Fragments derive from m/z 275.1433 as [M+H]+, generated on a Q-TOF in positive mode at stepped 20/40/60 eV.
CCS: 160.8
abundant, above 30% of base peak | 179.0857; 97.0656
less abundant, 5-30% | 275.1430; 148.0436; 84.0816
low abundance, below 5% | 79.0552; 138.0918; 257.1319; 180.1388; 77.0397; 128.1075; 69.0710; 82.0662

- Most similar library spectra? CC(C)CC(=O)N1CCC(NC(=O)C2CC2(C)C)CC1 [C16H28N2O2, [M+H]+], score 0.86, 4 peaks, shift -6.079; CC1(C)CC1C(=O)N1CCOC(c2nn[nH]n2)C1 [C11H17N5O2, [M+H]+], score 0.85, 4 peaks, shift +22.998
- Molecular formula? C12H22N2O3S
- Which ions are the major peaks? 179.0857 C6H15N2O2S+; 148.0436 C5H10NO2S+; 97.0656 C6H9O+; 84.0816 C5H10N+; 79.0552 C6H7+
- Canonical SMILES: CNS(=O)(=O)C1CCN(C(=O)C2CC2(C)C)CC1
